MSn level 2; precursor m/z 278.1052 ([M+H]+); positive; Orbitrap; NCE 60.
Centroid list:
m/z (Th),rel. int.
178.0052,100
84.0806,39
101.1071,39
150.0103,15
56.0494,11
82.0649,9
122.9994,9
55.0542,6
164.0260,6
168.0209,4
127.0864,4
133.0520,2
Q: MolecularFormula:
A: C14H16ClN3O
Q: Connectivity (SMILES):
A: O=C(NCC1CCNC1)c1cc2cc(Cl)ccc2[nH]1
